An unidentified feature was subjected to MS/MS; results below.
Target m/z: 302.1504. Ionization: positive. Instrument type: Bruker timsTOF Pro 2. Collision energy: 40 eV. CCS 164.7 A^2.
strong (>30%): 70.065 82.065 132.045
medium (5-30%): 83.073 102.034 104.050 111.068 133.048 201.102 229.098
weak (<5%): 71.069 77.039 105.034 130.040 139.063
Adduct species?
[M+H]+
Determine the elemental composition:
C16H19N3O3
Top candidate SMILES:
CN(C)C(=O)C1CCCN1C(=O)COc1ccccc1C#N
